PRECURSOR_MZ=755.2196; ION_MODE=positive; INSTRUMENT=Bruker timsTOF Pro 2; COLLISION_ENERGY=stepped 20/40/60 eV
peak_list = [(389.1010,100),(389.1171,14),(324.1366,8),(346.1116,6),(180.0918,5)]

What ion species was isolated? [2M+Na]+
Exact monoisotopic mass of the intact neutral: 366.1150
Formula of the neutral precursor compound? C19H18N4O2S
Rings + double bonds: 13
